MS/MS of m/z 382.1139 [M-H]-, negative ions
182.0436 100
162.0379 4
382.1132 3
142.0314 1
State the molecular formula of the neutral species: C16H16F3N5O3. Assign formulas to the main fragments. 182.0436 C6H7F3NO2-. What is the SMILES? O=C(O)C1CN(C(=O)NCc2ncnn2-c2ccccc2)CC1C(F)(F)F. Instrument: Bruker timsTOF Pro 2. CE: 20 eV. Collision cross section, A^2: 176.5.
